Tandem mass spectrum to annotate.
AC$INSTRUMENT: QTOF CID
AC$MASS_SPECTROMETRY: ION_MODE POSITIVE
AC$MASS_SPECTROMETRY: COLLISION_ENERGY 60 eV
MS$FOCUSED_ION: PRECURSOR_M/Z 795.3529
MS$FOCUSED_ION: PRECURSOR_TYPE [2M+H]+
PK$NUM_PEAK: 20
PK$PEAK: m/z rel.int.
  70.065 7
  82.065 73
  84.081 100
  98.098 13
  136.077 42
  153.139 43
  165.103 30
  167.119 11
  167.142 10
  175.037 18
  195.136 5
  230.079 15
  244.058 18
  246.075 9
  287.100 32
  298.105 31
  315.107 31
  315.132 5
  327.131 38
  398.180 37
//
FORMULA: C18H22F3N5O2
SMILES: Cc1c(C(=O)N(C)Cc2cccc(OC(F)(F)F)c2)nnn1C1CCNCC1
